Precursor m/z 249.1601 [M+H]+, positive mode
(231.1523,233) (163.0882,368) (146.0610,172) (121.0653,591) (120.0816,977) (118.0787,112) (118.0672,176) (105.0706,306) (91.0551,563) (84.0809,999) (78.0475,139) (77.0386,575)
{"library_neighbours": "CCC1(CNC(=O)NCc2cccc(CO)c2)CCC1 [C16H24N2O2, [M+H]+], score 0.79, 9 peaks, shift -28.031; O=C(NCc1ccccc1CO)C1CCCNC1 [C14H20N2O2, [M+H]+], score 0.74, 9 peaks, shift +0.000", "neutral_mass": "248.1525", "formula": "C14H20N2O2", "fragments": "121.0653 C8H9O+, 120.0816 C8H10N+, 91.0551 C7H7+, 84.0809 C5H10N+, 77.0386 C6H5+", "diagnostic_ions": "91.0551 = benzyl/tropylium; 77.0386 = phenyl", "groups": "alcohol, urea, benzene ring", "smiles": "CC1CC(NC(=O)NCc2cccc(CO)c2)C1", "instrument": "Bruker timsTOF Pro 2", "collision_energy": "20/40/60 eV combined", "ccs": "160.1"}
